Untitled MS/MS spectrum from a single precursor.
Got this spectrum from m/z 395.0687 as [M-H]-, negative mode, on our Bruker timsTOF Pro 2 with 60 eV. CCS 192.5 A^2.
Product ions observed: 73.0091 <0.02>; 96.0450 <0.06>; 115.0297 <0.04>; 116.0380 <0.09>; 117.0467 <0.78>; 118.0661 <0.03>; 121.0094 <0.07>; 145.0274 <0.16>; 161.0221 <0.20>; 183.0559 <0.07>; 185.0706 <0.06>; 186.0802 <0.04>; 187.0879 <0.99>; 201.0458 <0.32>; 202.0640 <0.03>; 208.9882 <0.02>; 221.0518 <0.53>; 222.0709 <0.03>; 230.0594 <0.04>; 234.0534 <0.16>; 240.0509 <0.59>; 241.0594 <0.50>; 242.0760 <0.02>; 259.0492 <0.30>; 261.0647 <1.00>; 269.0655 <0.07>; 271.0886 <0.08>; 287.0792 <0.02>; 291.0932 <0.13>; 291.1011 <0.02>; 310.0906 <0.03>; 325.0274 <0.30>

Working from [M-H]-: M = 395.0687 + 1.0073 = 396.0760 Da.
Mass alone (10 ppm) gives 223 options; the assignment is C18H15F3N2O3S, error +1.1 ppm, RDBE 11.
Taking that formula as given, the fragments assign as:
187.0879 C11H11N2O-, loss of C7H3F3O2S
186.0802 C11H10N2O-, loss of C7H4F3O2S
185.0706 C11H9N2O-, loss of C7H5F3O2S
145.0274 C7H4F3-, loss of C11H10N2O3S
96.0450 C5H6NO-, loss of C13H8F3NO2S
Proposed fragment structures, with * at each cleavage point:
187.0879 *Nc1cccc(-c2nc(C)c(C)o2)c1
186.0802 *Nc1cccc(-c2nc(C)c(C)o2)c1
185.0706 *Nc1cccc(-c2nc(C)c(C)o2)c1
145.0274 *c1ccc(C(F)(F)F)cc1
With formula C18H15F3N2O3S, the structure that explains the spectrum is Cc1nc(-c2cccc(NS(=O)(=O)c3ccc(C(F)(F)F)cc3)c2)oc1C.
